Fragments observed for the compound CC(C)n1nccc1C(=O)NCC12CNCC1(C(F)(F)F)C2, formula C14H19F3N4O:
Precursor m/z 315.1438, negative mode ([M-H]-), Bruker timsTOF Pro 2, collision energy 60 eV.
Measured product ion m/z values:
[67.031 (100), 82.066 (39), 90.035 (14), 92.027 (3), 108.026 (15), 110.041 (7), 115.028 (4), 117.045 (15), 118.029 (13), 119.060 (3), 123.011 (4), 128.031 (7), 145.041 (8), 149.015 (8), 150.023 (17), 151.030 (10)]
Collision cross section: 172.0
